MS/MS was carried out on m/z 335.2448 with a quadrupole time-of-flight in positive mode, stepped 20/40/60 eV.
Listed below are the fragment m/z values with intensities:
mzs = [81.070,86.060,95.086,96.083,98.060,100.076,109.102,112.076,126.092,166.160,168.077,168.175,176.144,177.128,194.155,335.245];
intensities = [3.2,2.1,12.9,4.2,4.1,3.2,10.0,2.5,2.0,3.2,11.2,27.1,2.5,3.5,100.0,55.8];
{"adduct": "[M+H]+", "neutral_mass": "334.2369", "precursor_ion": "C18H31N4O2+", "fragments": "194.155 C12H20NO+; 168.175 C11H22N+; 95.086 C7H11+", "formula": "C18H30N4O2", "rdbe": "6", "groups": "urea, piperidine", "smiles": "Cc1noc(CCCNC(=O)N2CCCC3(CCCCCC3)C2)n1"}
